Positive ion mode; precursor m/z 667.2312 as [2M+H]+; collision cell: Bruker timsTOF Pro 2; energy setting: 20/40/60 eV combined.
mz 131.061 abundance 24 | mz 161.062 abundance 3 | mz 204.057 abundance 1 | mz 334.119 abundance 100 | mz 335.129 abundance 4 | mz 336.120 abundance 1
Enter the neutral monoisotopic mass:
333.1113
Q: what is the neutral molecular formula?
C19H15N3O3
What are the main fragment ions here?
334.119 C19H16N3O3+, 131.061 C8H7N2+
What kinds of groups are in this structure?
amide, benzene ring, imidazole
SMILES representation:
Cc1ccc2oc(C(=O)NCc3nc4ccccc4[nH]3)cc(=O)c2c1
